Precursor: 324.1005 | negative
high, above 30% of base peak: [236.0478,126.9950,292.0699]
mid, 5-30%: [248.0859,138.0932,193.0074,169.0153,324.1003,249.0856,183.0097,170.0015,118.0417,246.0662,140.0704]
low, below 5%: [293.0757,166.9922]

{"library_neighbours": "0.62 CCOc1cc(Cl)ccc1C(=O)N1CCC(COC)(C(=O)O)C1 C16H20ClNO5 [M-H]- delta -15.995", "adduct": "[M-H]-", "neutral_mass": "325.1081", "candidate_formulas": "C16H20ClNO4 (-1.0 ppm), C14H17ClFN5O (-8.6 ppm), C18H16FN3S (+8.9 ppm); 56 CHNOPSFCl formulas within 10 ppm", "formula": "C16H20ClNO4", "rdbe": "7", "smiles": "COc1cc(Cl)ccc1C(=O)N1CCCC(CCC(=O)O)C1", "instrument": "Bruker timsTOF Pro 2", "collision_energy": "40 eV", "ccs": "184.8"}
